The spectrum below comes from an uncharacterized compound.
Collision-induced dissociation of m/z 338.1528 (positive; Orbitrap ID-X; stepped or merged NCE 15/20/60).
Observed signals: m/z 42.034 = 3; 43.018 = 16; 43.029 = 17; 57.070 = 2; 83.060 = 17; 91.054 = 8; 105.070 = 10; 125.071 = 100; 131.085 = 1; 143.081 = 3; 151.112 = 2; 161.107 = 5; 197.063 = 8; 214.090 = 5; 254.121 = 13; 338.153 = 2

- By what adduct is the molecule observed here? [M+H]+
- Assigned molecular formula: C16H23N3O3S
- What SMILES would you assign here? Cc1nc(C(C)(C)NS(=O)(=O)c2ccc(C(C)(C)C)cc2)no1
